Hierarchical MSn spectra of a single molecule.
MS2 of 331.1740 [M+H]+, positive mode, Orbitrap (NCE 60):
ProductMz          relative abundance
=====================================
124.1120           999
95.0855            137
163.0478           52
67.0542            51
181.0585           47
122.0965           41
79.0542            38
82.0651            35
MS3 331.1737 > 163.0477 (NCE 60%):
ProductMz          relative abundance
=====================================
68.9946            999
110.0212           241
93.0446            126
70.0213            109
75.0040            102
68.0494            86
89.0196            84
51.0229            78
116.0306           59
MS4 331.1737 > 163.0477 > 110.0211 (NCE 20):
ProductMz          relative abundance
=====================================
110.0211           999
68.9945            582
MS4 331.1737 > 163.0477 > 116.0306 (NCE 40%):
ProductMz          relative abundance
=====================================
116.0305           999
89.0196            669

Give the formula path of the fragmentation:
C15H22F3N4O+ -(C9H16N2O)-> C6H6F3N2+ -(C3H3N)-> C3H3F3N+
C15H22F3N4O+ -(C9H16N2O)-> C6H6F3N2+ -(CH2FN)-> C5H4F2N+
1. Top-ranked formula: C15H21F3N4O
2. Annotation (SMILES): Cn1nc(CNC(=O)C23CCCCC2NCC3)cc1C(F)(F)F
